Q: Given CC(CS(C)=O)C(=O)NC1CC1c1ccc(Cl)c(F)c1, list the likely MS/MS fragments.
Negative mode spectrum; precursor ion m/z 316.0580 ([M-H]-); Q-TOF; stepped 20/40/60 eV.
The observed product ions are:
m/z (Th),Relative intensity
73.0123,0.04
167.0067,0.05
210.0130,0.04
232.0534,0.03
251.0517,0.16
252.0597,1.00
301.0344,0.06
316.0587,0.27
Collision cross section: 174.7
